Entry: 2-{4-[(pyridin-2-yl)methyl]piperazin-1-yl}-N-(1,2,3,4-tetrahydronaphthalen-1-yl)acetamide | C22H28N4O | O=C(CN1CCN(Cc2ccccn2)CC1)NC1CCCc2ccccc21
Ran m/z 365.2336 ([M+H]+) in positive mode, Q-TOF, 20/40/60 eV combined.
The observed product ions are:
365.2358 (999), 131.0863 (557), 235.1563 (208), 190.1348 (143), 91.0549 (141), 98.0844 (84), 135.0921 (40), 129.0709 (38), 116.0626 (35), 92.0520 (28), 133.0765 (27), 97.0766 (24), 147.0924 (23)
CCS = 194.6
